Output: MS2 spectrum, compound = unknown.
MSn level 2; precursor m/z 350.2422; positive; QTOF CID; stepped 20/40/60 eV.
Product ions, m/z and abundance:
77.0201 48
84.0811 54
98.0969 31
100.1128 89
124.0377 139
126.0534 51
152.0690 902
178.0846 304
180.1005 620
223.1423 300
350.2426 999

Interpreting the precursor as [M+H]+ gives M = 350.2422 - 1.0073, i.e. 349.2349 Da.
Accurate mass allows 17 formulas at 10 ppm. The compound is C17H30F3N3O (+2.4 ppm, 3 rings plus double bonds).
Interpreting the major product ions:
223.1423 C10H18F3N2+, loss of C7H13NO
180.1005 C8H13F3N+, loss of C9H18N2O
178.0846 C8H11F3N+, loss of C9H20N2O
152.0690 C6H9F3N+, loss of C11H22N2O
126.0534 C4H7F3N+, loss of C13H24N2O
124.0377 C4H5F3N+, loss of C13H26N2O
100.1128 C6H14N+, loss of C11H17F3N2O
84.0811 C5H10N+, loss of C12H21F3N2O; tetrahydropyridinium (piperidine type)
77.0201 C3H3F2+, loss of C14H28FN3O
Fragment-to-structure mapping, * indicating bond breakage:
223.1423 *C(C)NC1CCN(CCC(F)(F)F)CC1
180.1005 *C1CCN(CCC(F)(F)F)CC1
178.0846 *C1CCN(CCC(F)(F)F)CC1
100.1128 *N1CCCCC1C
Answer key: 1-(2-methylpiperidin-1-yl)-2-{[1-(3,3,3-trifluoropropyl)piperidin-4-yl]amino}propan-1-one (C17H30F3N3O); SMILES CC(NC1CCN(CCC(F)(F)F)CC1)C(=O)N1CCCCC1C
